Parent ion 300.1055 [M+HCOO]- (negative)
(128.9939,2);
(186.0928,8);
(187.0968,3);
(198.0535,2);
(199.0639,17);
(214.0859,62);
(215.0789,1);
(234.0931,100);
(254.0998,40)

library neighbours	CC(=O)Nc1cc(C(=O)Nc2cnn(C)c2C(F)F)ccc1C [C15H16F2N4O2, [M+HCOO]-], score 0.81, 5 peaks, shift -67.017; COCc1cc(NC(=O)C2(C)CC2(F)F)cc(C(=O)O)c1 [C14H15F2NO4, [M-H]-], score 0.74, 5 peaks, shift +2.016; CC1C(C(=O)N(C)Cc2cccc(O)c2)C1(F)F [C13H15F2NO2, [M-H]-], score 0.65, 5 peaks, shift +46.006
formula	C13H15F2NO2
fragments	254.0998 C13H14F2NO2-, 234.0931 C13H13FNO2-, 214.0859 C13H12NO2-
neutral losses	CH2O2 (formic acid from the adduct) to 254.0998
smiles	COc1cccc(C(=O)NCC2CC(F)(F)C2)c1
instrument	Bruker timsTOF Pro 2
collision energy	20 eV
ccs	166.1
